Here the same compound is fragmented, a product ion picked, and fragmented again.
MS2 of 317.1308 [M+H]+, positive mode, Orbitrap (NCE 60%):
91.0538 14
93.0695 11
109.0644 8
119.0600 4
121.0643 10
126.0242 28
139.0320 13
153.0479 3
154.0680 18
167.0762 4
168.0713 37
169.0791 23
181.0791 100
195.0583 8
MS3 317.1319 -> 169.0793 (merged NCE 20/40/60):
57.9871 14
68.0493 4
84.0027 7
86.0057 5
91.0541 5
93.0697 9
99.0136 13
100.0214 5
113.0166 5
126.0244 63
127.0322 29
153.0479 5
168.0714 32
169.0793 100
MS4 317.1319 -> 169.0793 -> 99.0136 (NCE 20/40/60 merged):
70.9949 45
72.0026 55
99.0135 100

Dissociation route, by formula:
C17H21N2O2S+ -(C9H8O2)-> C8H13N2S+ -(C4H8N)-> C4H5NS+
FORMULA: C17H20N2O2S
SMILES: Cc1cccc(OCC(=O)Nc2nc3c(s2)CCC(C)C3)c1
